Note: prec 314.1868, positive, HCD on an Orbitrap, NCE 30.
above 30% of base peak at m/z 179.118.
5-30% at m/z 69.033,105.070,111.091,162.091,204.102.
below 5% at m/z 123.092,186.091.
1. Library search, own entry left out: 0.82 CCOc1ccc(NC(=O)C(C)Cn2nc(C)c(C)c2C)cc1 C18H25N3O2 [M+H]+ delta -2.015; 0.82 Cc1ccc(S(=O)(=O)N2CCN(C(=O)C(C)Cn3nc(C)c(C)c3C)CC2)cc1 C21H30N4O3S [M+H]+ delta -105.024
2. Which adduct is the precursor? [M+H]+
3. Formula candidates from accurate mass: C12H29Cl2N5 (-1.5 ppm), C18H23N3O2 (+1.6 ppm), C8H24FN9OS (-4.3 ppm), C13H24ClN7 (+4.3 ppm); 14 CHNOPSFCl formulas within 5 ppm
4. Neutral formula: C18H23N3O2
5. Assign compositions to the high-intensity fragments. 204.102 C12H14NO2+; 179.118 C10H15N2O+; 69.033 C4H5O+
6. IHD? 9
7. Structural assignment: CC(=O)c1ccc(NC(=O)C(C)Cn2nc(C)c(C)c2C)cc1
